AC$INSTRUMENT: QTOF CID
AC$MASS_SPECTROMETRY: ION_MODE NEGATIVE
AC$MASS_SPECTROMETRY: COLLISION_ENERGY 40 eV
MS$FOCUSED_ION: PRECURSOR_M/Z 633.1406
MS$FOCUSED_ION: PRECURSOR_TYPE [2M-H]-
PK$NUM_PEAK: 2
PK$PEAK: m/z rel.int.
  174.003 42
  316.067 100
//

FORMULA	C13H16FNO5S
GROUPS	carboxylic acid, sulfonamide, benzene ring, aryl fluoride
SMILES	O=C(O)C1(CNS(=O)(=O)c2ccc(F)cc2)CCOCC1
